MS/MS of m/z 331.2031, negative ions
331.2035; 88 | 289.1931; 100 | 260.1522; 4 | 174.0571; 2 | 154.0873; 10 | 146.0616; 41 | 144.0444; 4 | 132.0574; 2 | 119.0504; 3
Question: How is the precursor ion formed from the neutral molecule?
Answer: [M-H]-
Question: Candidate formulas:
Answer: C19H28N2O3 (+1.2 ppm), C16H29FN2O4 (-2.3 ppm), C18H33ClO3 (-4.4 ppm), C14H28F4N2O2 (+5.1 ppm), C15H24N8O (+9.2 ppm); 18 CHNOPSFCl formulas within 10 ppm
Question: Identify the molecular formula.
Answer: C19H28N2O3
Question: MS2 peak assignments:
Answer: 289.1931 C17H25N2O2-; 260.1522 C15H20N2O2-; 154.0873 C8H12NO2-; 146.0616 C9H8NO-; 144.0444 C9H6NO-
Question: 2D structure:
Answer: CCOc1ccc(C2CC2NC(=O)C(NC(C)=O)C(C)(C)C)cc1
Question: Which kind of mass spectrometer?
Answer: Bruker timsTOF Pro 2
Question: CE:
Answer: 20/40/60 eV combined
Question: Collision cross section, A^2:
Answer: 194.8
